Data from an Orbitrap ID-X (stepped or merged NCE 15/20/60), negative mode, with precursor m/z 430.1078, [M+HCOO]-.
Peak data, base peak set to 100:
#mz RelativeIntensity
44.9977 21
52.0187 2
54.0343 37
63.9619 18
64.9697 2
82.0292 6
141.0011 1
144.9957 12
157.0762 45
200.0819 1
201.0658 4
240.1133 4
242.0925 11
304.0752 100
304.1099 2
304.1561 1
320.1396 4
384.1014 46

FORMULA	C19H19N3O4S
SMILES	Cn1nc(-c2ccccc2)cc1C(=O)N1CC(S(=O)(=O)Cc2ccco2)C1
